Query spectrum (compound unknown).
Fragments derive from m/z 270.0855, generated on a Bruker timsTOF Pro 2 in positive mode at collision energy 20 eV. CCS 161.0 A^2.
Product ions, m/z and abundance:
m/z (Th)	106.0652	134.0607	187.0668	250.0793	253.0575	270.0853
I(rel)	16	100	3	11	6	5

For [M+H]+ the neutral molecule weighs 270.0855 - 1.0073 = 269.0782.
Got 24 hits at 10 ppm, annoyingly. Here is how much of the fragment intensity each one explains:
C7H16FN5OS2 +0.7 ppm, 88%
C12H10F3N3O +2.3 ppm, 100%
C10H7N9O +3.2 ppm, 90%
C9H11N5O5 +8.2 ppm, 90%
C7H13F2N5O2S +9.0 ppm, 100%
Tie-break: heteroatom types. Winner C12H10F3N3O (+2.3 ppm, RDBE 8); runner-up C7H13F2N5O2S needs more element kinds.
Interpretation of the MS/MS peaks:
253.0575 C12H8F3N2O+, loss of ammonia (H3N)
250.0793 C12H10F2N3O+, loss of hydrogen fluoride (FH)
134.0607 C8H8NO+, loss of C4H3F3N2
106.0652 C7H8N+, loss of C5H3F3N2O
Assign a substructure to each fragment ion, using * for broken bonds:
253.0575 *C(=O)c1ccc(Cn2ccc(C(F)(F)F)n2)cc1
134.0607 *Cc1ccc(C(N)=O)cc1
Pretty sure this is 4-{[3-(trifluoromethyl)-1H-pyrazol-1-yl]methyl}benzamide, C12H10F3N3O, SMILES NC(=O)c1ccc(Cn2ccc(C(F)(F)F)n2)cc1.
